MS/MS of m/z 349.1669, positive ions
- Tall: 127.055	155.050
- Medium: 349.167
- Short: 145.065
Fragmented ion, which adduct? [M+H]+
Which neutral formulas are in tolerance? C19H25ClN2O2 (-2.4 ppm), C20H20N4O2 (+2.9 ppm), C15H18F2N8 (-7.5 ppm), C18H30Cl2O2 (-7.6 ppm), C12H27ClF2N4OS (+9.8 ppm); 60 CHNOPSFCl formulas within 10 ppm
What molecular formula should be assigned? C20H20N4O2
Total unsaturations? 13
Functional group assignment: amide; benzene ring; piperidine; pyrazole
Suggested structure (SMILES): O=C(Nc1cn[nH]c1)C1CCN(C(=O)c2cccc3ccccc23)CC1
Instrument: Bruker timsTOF Pro 2
CE: stepped 20/40/60 eV
Collision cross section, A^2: 189.7
